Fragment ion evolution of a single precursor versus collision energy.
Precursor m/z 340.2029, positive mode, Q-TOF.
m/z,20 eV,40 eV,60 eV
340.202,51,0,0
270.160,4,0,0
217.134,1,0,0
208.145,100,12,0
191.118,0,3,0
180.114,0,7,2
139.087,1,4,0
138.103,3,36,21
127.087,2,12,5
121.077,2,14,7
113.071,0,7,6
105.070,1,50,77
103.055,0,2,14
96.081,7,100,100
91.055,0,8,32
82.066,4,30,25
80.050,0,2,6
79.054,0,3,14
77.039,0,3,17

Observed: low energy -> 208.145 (C11H18N3O+) base peak; high energy -> 96.081 (C6H10N+) base peak.
adduct	[M+H]+
formula	C20H25N3O2
smiles	c1ccccc1CCC(=O)N1CCC2CCC21c1nnc(C(C)C)o1
